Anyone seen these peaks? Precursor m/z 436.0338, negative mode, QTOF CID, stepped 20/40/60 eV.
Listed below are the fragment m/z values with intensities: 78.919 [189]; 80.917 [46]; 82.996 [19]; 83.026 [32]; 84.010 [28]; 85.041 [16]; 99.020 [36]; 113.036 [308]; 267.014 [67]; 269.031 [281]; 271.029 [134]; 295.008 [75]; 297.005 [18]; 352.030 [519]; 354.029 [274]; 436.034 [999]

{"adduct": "[M-H]-", "neutral_mass": "437.0409", "fragments": "352.030 C14H15BrN3O3-; 295.008 C12H12BrN2O2-; 269.031 C11H14BrN2O-; 113.036 C4H5N2O2-; 78.919 Br-", "diagnostic_ions": "78.919 = bromide", "formula": "C18H20BrN3O3S", "smiles": "C(=O)(NCC(=O)NCC(=O)NC(CC)c1ccc(Br)cc1)c1cccs1", "name": "N-({[1-(4-bromophenyl)propyl]carbamoyl}methyl)-2-[(thiophen-2-yl)formamido]acetamide"}
